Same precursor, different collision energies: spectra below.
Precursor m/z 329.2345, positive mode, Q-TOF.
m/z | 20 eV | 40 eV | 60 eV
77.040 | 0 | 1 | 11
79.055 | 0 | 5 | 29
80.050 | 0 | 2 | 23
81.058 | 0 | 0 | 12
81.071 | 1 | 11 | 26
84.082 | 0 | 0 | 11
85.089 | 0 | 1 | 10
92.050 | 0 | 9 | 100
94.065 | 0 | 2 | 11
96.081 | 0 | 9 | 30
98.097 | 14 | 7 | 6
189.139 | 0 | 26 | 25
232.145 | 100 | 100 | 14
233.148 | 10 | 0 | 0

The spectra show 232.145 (C13H18N3O+) as the strongest signal at low energy, with 92.050 (C6H6N+) taking its place at high energy.
1. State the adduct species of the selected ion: [M+H]+
2. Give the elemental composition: C19H28N4O
3. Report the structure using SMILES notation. CC12CC(CN1C(=O)NCC1CCN(Cc3ccncc3)CC1)C2
